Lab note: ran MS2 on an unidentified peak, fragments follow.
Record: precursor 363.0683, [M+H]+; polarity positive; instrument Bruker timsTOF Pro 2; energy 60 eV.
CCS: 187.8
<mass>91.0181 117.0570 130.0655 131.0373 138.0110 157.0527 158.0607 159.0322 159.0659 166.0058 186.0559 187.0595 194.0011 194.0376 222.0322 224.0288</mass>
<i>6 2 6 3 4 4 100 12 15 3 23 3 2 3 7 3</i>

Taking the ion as [M+H]+, the neutral mass is 363.0683 - 1.0073 = 362.0610 Da.
Elemental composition C16H15ClN4O2S (+1.7 ppm, RDBE 11), picked from 152 formulas within 10 ppm.
Fragment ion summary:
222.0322 C11H9ClNO2+, loss of C5H7N3S
186.0559 C11H8NO2+, loss of C5H8ClN3S
166.0058 C8H5ClNO+, loss of C8H11N3OS
158.0607 C10H8NO+, loss of C6H8ClN3OS
138.0110 C7H5ClN+, loss of C9H11N3O2S
130.0655 C9H8N+, loss of C7H8ClN3O2S
Everything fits 4-chloro-N-(5-cyclopropyl-1,3,4-thiadiazol-2-yl)-3-(2-oxopyrrolidin-1-yl)benzamide, C16H15ClN4O2S, SMILES O=C(Nc1nnc(C2CC2)s1)c1ccc(Cl)c(N2CCCC2=O)c1.
